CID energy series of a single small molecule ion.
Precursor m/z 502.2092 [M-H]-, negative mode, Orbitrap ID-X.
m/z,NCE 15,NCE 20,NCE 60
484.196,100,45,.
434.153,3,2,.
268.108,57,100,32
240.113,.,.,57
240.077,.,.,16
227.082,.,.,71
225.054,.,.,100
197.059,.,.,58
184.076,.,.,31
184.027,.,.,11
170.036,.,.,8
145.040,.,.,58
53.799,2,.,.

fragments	240.113 C14H14N3O-; 240.077 C13H10N3O2-; 227.082 C13H11N2O2-; 184.076 C12H10NO-; 145.040 C8H5N2O-
formula	C27H29N5O5
class	Benzodiazines
smiles	CC(C)C1(O)NC(=O)C(CC2(O)c3ccccc3N3C(=O)C(C)(C)NC32)n2c1nc1ccccc1c2=O
name	Scequinadoline I
